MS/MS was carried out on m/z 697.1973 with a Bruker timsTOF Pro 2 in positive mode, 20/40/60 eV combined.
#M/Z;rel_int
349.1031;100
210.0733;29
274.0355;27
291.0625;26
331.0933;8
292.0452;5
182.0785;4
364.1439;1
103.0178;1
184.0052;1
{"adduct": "[2M+H]+", "neutral_mass": "348.0955", "formula": "C14H18F2N2O4S", "smiles": "CC(CO)NS(=O)(=O)c1ccc(C(=O)N2CC(F)C(F)C2)cc1"}
